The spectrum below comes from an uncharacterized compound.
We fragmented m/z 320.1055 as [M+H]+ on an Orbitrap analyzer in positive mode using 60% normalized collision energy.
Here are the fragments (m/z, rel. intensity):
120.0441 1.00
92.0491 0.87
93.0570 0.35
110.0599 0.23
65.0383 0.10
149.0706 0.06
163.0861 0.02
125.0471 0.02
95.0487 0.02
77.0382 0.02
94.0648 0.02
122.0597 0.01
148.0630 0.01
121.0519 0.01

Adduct [M+H]+ -> M = 320.1055 - 1.0073 = 319.0982 Da
30 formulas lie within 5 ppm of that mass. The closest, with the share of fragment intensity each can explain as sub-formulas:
C10H18ClN7OS +0.1 ppm, 100%
C12H15F2N3O5 +0.8 ppm, 100%
C15H17N3O3S -2.6 ppm, 100%
C15H14FN3O4 +4.4 ppm, 100%
C12H19Cl2N5O +4.9 ppm, 100%
The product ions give C15H17N3O3S and C12H15F2N3O5 the same support; formula: C15H17N3O3S (-2.6 ppm, RDBE 9).
Peak-by-peak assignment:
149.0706 C8H9N2O+, loss of C7H9NO2S
120.0441 C7H6NO+, loss of C8H12N2O2S
93.0570 C6H7N+, loss of C9H11N2O3S
92.0491 C6H6N+, loss of C9H12N2O3S
Candidate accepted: Cc1ccc(C(=O)NCCNS(=O)(=O)c2ccccc2)cn1, C15H17N3O3S.
